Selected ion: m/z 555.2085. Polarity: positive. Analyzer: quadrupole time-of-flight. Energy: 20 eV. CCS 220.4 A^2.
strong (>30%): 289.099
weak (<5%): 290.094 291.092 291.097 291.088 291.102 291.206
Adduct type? [2M+Na]+. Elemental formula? C13H18N2O2S.
